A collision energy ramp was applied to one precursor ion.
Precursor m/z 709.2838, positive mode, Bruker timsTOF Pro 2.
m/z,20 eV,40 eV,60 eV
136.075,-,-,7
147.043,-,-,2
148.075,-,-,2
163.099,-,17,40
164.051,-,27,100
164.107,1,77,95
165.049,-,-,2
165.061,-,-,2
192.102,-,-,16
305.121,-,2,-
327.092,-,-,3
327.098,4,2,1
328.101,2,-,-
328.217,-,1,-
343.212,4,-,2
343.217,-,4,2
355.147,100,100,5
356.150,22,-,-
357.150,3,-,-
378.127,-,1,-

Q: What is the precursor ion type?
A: [2M+H]+
Q: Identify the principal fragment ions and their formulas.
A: 192.102 C11H14NO2+; 164.107 C10H14NO+; 164.051 C9H7FNO+
Q: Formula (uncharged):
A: C20H19FN2O3
Q: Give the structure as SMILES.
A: COc1ccc2c(c1)CCCN2C(=O)C1CC(=O)Nc2cc(F)ccc21
